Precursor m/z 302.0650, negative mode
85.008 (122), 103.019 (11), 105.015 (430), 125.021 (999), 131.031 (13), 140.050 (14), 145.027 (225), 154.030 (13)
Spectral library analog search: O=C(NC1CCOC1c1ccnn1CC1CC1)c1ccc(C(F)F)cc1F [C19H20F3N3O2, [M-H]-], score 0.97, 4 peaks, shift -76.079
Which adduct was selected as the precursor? [M-H]-
exact_mass_neutral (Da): 303.0718
Composition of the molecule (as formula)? C13H12F3NO4
Formula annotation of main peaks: 145.027 C7H4F3-, 125.021 C7H3F2-, 105.015 C7H2F-
Identify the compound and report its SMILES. O=C(O)C1COCCN1C(=O)c1ccc(C(F)F)cc1F
Instrument: Bruker timsTOF Pro 2
CE: 60 eV
Collision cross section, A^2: 165.3
